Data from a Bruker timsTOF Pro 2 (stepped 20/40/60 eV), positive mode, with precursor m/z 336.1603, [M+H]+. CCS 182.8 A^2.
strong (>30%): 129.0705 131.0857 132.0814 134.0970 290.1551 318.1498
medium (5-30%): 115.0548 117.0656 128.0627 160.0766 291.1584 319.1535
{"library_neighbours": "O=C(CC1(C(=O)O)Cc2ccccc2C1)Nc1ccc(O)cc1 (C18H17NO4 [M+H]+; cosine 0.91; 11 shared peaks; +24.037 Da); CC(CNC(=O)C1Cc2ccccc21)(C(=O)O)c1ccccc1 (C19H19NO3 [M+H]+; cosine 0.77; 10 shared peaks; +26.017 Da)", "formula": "C21H21NO3", "fragments": "318.1498 C21H20NO2+; 290.1551 C20H20NO+; 160.0766 C10H10NO+; 134.0970 C9H12N+; 132.0814 C9H10N+; 131.0857 C10H11+; 129.0705 C10H9+; 115.0548 C9H7+", "neutral_losses": "H2O (water) to 318.1498; CH2O2 (formic acid (or H2O + CO)) to 290.1551", "groups": "carboxylic acid, amide, benzene ring", "name": "2-{[(2,3-dihydro-1H-inden-5-yl)carbamoyl]methyl}-2,3-dihydro-1H-indene-2-carboxylic acid", "smiles": "O=C(CC1(C(=O)O)Cc2ccccc2C1)Nc1ccc2c(c1)CCC2"}
